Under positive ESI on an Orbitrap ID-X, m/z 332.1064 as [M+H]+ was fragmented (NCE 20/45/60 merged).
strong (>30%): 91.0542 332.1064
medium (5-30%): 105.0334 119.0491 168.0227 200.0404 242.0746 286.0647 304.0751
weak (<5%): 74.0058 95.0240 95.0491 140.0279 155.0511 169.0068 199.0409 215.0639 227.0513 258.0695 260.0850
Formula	C16H17N3O3S
Smiles	CCOC(=O)c1cnc(SC)nc1NCC(=O)c1ccccc1
Name	ethyl 2-(methylsulfanyl)-4-[(2-oxo-2-phenylethyl)amino]-5-pyrimidinecarboxylate
